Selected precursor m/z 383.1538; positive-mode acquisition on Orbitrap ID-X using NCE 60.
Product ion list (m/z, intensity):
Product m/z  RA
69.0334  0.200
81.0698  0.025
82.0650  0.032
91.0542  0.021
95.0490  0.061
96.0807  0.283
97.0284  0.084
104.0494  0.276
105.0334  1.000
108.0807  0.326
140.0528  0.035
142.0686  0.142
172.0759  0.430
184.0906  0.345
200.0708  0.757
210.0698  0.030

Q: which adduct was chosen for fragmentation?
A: [M+H]+
Q: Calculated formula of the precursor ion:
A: C20H23N4O2S+
Q: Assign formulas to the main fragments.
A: 200.0708 C12H10NO2+; 184.0906 C8H14N3S+; 172.0759 C11H10NO+
Q: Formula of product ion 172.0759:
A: C11H10NO+
Q: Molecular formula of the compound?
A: C20H22N4O2S
Q: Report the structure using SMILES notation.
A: C1CNCCC1c1cnc(NC(=O)Cc2nc(-c3ccccc3)oc2C)s1
